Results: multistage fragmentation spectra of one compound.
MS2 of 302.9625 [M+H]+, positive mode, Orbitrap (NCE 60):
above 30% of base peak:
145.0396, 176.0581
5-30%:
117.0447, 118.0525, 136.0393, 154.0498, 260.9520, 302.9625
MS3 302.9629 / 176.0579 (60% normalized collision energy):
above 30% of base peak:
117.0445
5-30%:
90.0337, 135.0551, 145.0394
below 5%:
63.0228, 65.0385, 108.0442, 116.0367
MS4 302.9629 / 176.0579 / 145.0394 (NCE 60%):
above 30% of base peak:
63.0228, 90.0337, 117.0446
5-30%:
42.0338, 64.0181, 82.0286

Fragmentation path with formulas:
C9H8IN2O2+, minus I gives C9H8N2O2+, minus CH3O gives C8H5N2O+
- Determine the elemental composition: C9H7IN2O2
- Top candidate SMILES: Ic1cnc2ccc(C(=O)OC)cn12
